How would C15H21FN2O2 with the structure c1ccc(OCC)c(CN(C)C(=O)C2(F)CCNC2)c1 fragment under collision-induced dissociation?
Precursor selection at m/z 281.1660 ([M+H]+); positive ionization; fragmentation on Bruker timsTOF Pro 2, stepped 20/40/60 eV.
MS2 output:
S above 30% of base peak: m/z 135.0811,91.0546 [C7H7+]
M 5-30%: m/z 281.1668 [C15H22FN2O2+],107.0862,107.0495 [C7H7O+],79.0543 [C6H7+],77.0385 [C6H5+]
W below 5%: m/z 65.0388 [C5H5+]
